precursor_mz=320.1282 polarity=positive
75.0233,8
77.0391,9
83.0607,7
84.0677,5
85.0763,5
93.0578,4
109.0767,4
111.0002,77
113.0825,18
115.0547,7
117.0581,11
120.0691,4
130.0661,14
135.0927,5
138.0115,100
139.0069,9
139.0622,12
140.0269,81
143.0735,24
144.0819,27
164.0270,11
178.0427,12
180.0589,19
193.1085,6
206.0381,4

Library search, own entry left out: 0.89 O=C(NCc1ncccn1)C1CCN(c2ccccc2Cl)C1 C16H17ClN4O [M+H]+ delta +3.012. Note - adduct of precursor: [M+H]+. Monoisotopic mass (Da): 319.1200. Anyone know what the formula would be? C15H18ClN5O. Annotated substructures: amide, aniline nitrogen, benzene ring, pyrrolidine, aryl chloride. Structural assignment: C1CN(c2ccccc2Cl)CC1C(=O)Nc1nnn(C)c1C. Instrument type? Bruker timsTOF Pro 2. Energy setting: 60 eV. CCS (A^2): 172.5.
